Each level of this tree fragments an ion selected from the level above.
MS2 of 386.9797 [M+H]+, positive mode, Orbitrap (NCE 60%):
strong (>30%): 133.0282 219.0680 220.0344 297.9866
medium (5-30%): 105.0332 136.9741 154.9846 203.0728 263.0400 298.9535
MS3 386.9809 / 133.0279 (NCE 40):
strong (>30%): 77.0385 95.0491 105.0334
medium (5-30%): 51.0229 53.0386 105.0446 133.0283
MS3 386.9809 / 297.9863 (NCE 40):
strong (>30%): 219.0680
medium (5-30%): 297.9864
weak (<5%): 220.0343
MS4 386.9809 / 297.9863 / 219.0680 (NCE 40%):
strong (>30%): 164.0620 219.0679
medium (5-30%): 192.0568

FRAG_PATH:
C17H12BrN2O2S+, minus C9H7BrN2S gives C8H5O2+
Q: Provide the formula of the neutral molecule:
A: C17H11BrN2O2S
Q: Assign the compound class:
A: Benzofurans / Benzofuranones
Q: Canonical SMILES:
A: c1c(Br)cccc1-c1csc(NC2OC(=O)c3ccccc32)n1
